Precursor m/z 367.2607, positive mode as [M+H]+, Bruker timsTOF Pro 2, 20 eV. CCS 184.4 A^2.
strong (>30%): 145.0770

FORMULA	C21H30N6
FRAGMENTS	145.0770 C9H9N2+
GROUPS	tertiary amine; pyridine; piperidine; imidazole; pyrazole
SMILES	Cc1ccc2ncc(CN(C)CC3CCCN(C)C3c3cnn(C)c3)n2c1
